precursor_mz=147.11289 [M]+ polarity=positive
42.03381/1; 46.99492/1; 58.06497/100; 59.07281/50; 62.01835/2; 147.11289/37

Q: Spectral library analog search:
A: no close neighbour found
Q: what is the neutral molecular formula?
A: C6H15N2O2+
Q: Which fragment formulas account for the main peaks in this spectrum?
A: 59.07281 C3H9N+, 58.06497 C3H8N+
Q: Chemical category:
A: Carboxylic acids and derivatives / Amino acids, peptides, and analogues
Q: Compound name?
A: Mildronate
Q: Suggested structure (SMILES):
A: N(CCC(=O)O)[N+](C)(C)C
Q: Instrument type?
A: Orbitrap ID-X
Q: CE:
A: merged NCE 20/30/60
